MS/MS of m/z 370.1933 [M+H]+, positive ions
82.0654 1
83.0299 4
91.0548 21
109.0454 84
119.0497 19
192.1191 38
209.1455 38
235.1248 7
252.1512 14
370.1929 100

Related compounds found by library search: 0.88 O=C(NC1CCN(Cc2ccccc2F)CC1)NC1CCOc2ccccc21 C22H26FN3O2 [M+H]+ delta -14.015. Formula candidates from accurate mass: C21H24FN3O2 (+2.1 ppm), C13H31N5O3S2 (-2.2 ppm), C13H23N9O4 (-3.5 ppm), C16H30F2NO4P (-5.5 ppm); 52 CHNOPSFCl formulas within 10 ppm. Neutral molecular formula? C21H24FN3O2. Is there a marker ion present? 109.0454 = fluorobenzyl. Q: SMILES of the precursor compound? C1CC(NC(=O)NC2COc3ccccc32)CCN1Cc1ccc(F)cc1. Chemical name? 3-(2,3-dihydro-1-benzofuran-3-yl)-1-{1-[(4-fluorophenyl)methyl]piperidin-4-yl}urea. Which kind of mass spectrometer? Bruker timsTOF Pro 2. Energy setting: 20/40/60 eV combined. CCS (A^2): 187.3.
